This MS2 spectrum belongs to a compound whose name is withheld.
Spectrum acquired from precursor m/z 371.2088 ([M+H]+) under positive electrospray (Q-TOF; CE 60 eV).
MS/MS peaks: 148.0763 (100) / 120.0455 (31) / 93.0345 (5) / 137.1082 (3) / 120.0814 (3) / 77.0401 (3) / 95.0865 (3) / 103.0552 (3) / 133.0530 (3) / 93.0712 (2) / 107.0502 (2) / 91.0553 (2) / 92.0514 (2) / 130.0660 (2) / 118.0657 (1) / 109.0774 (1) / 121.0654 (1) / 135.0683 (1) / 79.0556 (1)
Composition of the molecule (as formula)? C20H26N4O3. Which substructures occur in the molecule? amide; aniline nitrogen; benzene ring. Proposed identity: 2-(3,4-dihydro-2H-1,4-benzoxazin-4-yl)-N-[1-(5-methyl-1,2,4-oxadiazol-3-yl)cycloheptyl]acetamide. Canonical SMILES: Cc1nc(C2(NC(=O)CN3CCOc4ccccc43)CCCCCC2)no1.
